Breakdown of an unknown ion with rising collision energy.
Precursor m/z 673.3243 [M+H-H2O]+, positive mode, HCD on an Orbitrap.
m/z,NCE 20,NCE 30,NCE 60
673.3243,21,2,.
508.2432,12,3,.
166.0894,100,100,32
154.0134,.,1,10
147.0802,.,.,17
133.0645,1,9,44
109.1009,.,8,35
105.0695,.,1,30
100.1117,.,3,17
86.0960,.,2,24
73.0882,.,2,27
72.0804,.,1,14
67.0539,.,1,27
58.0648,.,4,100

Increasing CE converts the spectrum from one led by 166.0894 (C6H16NO2S+) to one led by 58.0648 (C3H8N+).
What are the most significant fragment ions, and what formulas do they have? 508.2432 C28H34N3O6+, 166.0894 C6H16NO2S+, 100.1117 C6H14N+, 86.0960 C5H12N+, 73.0882 C4H11N+, 72.0804 C4H10N+, 67.0539 C5H7+, 58.0648 C3H8N+. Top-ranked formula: C34H50N4O9S. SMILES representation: CCN(CC)CCS(=O)(=O)C1CCN2C(=O)c3coc(n3)CC(=O)CC(O)C=C(C)C=CCNC(=O)C=CC(C)C(C(C)C)OC(=O)C12. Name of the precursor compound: Dalfopristin.
